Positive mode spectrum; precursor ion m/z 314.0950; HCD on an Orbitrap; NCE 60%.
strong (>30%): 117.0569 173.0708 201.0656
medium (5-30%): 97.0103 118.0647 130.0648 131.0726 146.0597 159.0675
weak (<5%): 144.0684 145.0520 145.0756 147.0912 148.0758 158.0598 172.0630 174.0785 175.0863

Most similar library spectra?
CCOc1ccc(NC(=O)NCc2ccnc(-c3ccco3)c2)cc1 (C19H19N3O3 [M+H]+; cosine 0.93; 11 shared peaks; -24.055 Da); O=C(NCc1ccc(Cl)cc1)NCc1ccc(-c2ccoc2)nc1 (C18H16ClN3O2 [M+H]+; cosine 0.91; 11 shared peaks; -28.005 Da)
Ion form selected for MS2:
[M+H]+
Which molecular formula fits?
C16H15N3O2S
Elemental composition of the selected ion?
C16H16N3O2S+
Label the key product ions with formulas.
201.0656 C11H9N2O2+, 173.0708 C10H9N2O+, 159.0675 C10H9NO+, 117.0569 C8H7N+, 97.0103 C5H5S+
Structure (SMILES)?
O=C(NCc1ccnc(-c2ccco2)c1)NCc1cccs1
